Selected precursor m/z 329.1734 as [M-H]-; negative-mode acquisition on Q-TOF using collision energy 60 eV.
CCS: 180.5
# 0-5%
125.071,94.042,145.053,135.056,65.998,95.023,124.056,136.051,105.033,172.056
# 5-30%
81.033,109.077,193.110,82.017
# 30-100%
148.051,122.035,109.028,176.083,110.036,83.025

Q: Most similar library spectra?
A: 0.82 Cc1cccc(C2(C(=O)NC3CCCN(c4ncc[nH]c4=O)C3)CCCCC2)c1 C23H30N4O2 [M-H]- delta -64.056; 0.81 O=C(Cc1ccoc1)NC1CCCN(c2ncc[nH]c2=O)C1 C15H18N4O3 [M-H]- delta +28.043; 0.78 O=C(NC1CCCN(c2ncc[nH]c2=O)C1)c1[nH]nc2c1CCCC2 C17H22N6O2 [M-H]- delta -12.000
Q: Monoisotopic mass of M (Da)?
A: 330.1804
Q: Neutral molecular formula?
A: C16H22N6O2
Q: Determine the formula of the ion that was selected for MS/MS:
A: C16H21N6O2-
Q: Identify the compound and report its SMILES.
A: CCCn1cc(C(=O)NC2CCCN(c3ncc[nH]c3=O)C2)cn1
